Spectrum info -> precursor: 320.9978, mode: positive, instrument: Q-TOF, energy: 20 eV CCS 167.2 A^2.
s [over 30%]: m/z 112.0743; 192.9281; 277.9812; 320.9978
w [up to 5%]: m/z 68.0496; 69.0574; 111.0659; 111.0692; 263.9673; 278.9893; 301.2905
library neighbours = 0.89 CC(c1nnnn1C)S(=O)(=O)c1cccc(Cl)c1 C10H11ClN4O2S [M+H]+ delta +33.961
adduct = [M+H]+
formula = C10H10Cl2N4O2S
precursor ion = C10H11Cl2N4O2S+
fragments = 278.9893 C8H9Cl2N4OS+, 192.9281 C6H3Cl2OS+
smiles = CC(c1nnnn1C)S(=O)(=O)c1ccc(Cl)c(Cl)c1
